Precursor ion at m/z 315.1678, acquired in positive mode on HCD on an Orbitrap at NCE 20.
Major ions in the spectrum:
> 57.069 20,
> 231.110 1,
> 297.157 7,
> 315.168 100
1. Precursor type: [M+H]+
2. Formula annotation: C16H21F3N2O
3. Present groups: amide; aniline nitrogen; benzene ring; pyrrolidine; trifluoromethyl
4. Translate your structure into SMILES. C(C)(C)(C)C(=O)Nc1cc(C(F)(F)F)ccc1N1CCCC1
